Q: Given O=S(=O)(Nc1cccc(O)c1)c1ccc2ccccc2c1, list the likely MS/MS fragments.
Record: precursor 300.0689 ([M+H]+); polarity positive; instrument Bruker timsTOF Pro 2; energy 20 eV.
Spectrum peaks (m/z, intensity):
#mass,RelativeIntensity,assignment
109.053,1.000,C6H7NO+
124.040,0.120,
127.055,0.212,C10H7+
155.061,0.038,
191.017,0.183,C10H7O2S+
